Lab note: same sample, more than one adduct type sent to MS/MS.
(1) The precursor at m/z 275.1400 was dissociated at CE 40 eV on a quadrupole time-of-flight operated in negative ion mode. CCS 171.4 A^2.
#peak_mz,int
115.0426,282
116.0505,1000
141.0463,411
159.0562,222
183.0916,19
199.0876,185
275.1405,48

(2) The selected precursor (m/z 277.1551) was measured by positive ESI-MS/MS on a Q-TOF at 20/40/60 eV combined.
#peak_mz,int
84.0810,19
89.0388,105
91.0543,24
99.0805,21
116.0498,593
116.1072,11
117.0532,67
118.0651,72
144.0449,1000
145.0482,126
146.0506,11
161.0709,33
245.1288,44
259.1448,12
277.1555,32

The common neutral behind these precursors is 276.1473 from 275.1400 as [M-H]-, 276.1478 from 277.1551 as [M+H]+.
Formula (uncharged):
C15H20N2O3
Peak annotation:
from the [M+H]+ precursor, 245.1288 C14H17N2O2+; 161.0709 C9H9N2O+; 144.0449 C9H6NO+; 118.0651 C8H8N+; 116.0498 C8H6N+
What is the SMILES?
COCC(C)(CCO)NC(=O)c1ccc2[nH]ccc2c1
